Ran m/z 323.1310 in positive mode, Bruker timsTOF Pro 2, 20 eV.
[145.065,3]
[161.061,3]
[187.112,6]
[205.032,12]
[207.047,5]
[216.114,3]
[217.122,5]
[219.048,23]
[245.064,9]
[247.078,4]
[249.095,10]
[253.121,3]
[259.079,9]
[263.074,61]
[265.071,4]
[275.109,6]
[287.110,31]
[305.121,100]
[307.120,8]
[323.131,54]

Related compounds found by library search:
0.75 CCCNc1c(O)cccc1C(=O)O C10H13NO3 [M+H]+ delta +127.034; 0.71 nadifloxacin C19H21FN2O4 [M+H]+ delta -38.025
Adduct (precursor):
[M+H]+
Which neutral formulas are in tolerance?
C17H22O4S (-0.5 ppm), C8H21F3N6S2 (+5.0 ppm), C11H12F2N10 (+7.1 ppm), C13H18N6O2S (+7.9 ppm); 53 CHNOPSFCl formulas within 10 ppm
What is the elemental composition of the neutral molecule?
C17H22O4S
Connectivity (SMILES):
c1(C)cc2oc(=O)cc(CSCC(O)CO)c2cc1C(C)C
